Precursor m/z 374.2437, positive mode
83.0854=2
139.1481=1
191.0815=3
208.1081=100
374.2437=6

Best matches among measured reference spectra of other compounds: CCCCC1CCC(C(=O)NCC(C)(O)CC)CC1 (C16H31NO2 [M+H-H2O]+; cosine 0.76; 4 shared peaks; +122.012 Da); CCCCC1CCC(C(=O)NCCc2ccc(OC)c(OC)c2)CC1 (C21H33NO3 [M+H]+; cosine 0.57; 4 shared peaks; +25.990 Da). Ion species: [M+H]+. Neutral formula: C21H31N3O3. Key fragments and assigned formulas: 208.1081 C10H14N3O2+, 191.0815 C10H11N2O2+. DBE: 8. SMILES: C(N)Cn1c(=O)n(C(=O)C2CC(C)CCC2C(C)C)c2ccc(OC)cc21. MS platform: Orbitrap ID-X. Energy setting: NCE 15%.
